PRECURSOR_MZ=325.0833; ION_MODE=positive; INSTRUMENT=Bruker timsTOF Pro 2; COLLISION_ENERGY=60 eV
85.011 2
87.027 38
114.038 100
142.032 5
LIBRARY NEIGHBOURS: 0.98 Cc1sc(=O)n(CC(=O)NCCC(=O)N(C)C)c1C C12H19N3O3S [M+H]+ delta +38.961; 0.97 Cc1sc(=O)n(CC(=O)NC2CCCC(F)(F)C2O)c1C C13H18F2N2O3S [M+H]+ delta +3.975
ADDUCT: [M+H]+
CANDIDATE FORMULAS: C12H15F3N2O3S (+1.5 ppm), C17H21ClS2 (-4.0 ppm), C9H13F5N2O5 (+4.8 ppm), C22H12O3 (-8.1 ppm); 87 CHNOPSFCl formulas within 10 ppm
FORMULA: C12H15F3N2O3S
FRAGMENTS: 142.032 C6H8NOS+
SMILES: Cc1sc(=O)n(CC(=O)N2CCC(O)(C(F)(F)F)C2)c1C
